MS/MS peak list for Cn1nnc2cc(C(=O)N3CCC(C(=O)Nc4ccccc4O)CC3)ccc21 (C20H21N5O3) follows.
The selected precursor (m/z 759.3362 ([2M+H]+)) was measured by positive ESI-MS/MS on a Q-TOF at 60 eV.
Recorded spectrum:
380.1733:77  271.1184:90  221.1300:101  160.0517:1000  132.0459:225
